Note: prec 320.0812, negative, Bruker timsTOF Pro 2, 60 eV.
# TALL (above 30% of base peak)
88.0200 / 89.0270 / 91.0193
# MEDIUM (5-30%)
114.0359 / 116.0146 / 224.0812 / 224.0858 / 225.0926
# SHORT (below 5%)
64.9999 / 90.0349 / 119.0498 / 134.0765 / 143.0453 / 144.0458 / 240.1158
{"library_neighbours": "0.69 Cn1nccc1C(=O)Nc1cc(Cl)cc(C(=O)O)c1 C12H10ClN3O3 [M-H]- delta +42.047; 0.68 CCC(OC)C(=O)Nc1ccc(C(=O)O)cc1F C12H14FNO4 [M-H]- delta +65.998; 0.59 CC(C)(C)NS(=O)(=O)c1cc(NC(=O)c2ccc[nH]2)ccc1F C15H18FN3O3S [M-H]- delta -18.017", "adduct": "[M-H]-", "formula": "C15H16ClN3O3", "fragments": "116.0146 C7H2NO-; 91.0193 C6H3O-; 90.0349 C6H4N-; 89.0270 C6H3N-; 88.0200 C6H2N-", "smiles": "CC(C)c1cc(C(=O)Nc2cc(Cl)cc(C(=O)O)c2)n(C)n1"}
